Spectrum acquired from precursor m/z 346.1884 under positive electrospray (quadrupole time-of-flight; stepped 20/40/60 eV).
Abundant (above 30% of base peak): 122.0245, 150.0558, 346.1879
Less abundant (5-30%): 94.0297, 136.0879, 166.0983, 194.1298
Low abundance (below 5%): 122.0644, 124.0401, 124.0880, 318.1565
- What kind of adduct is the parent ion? [M+H]+
- Elemental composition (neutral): C17H23N5O3
- What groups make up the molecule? amide, pyridine
- SMILES: CCOc1ncccc1C(=O)N(C)CC1OCCC1c1nc(C)n[nH]1
